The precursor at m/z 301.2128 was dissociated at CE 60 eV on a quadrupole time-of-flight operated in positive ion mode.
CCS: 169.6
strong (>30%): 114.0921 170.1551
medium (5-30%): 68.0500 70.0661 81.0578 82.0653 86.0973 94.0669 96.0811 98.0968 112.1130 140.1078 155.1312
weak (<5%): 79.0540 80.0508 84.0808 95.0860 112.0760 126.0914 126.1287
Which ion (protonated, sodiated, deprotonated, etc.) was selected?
[M+H]+
What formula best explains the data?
C15H28N2O4
Record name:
3-[2-(2,6-dimethylmorpholin-4-yl)-N,3-dimethylbutanamido]propanoic acid
Translate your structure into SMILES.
C(CC(=O)O)N(C)C(=O)C(C(C)C)N1CC(C)OC(C)C1
